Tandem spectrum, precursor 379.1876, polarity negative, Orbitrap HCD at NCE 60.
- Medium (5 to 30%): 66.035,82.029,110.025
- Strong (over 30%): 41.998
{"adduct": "[M-H]-", "neutral_mass": "380.1947", "formula": "C19H28N2O6", "precursor_ion": "C19H27N2O6-", "diagnostic_ions": "41.998 = cyanate", "class": "Nucleosides, nucleotides, and analogues > Pyrimidine nucleosides", "name": "Simamycin", "smiles": "CC(C)=CCCC(C)=CCOCC1OC(n2ccc(=O)[nH]c2=O)C(O)C1O"}
